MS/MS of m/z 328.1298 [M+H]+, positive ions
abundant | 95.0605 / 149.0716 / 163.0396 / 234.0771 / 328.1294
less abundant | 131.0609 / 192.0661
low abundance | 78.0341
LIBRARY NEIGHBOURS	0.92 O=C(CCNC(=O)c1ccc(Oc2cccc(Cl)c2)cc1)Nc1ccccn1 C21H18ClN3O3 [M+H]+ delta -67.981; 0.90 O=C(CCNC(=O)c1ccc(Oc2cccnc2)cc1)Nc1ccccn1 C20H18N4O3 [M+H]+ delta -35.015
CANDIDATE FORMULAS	C17H17N3O4 (+1.9 ppm), C15H22FN3S2 (-4.3 ppm), C10H19F6N3S (+6.5 ppm), C7H18ClF4N7O (+8.5 ppm); 50 CHNOPSFCl formulas within 10 ppm
FORMULA	C17H17N3O4
FRAGMENTS	234.0771 C12H12NO4+, 192.0661 C10H10NO3+, 163.0396 C9H7O3+, 149.0716 C8H9N2O+, 131.0609 C8H7N2+, 95.0605 C5H7N2+
RDBE	11
GROUPS	ester, amide, methoxy, benzene ring, pyridine
SMILES	COC(=O)c1cccc(C(=O)NCCC(=O)Nc2ccccn2)c1
INSTRUMENT	Bruker timsTOF Pro 2
COLLISION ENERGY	20 eV
CCS	181.5
